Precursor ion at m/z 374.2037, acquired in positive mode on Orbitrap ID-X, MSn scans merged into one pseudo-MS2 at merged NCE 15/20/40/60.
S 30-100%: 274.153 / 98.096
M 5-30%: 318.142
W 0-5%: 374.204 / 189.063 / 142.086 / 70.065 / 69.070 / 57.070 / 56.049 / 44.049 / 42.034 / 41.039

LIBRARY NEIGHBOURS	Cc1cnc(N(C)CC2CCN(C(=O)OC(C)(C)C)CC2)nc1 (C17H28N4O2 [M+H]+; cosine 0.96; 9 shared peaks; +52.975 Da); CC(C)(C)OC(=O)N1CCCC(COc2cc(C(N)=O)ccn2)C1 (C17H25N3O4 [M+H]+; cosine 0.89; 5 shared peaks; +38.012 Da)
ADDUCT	[M+H]+
NEUTRAL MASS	373.1977
FORMULA	C18H26F3N3O2
NEUTRAL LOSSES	C4H8 (butene) to 318.142; C5H8O2 (a Boc group, as isobutene + CO2) to 274.153
SMILES	O=C(OC(C)(C)C)N1CCC(CN(C)c2cc(C(F)(F)F)ccn2)CC1
NAME	tert-butyl 4-({methyl[4-(trifluoromethyl)pyridin-2-yl]amino}methyl)piperidine-1-carboxylate
